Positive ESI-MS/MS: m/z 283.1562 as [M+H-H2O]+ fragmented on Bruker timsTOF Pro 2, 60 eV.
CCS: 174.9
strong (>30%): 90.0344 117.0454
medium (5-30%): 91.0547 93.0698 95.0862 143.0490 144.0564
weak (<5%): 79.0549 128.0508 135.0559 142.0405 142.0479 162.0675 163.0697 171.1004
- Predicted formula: C16H20N4O2
- Annotated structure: O=C(NCC1(O)CCCCC1)c1cccc(-n2cccn2)n1
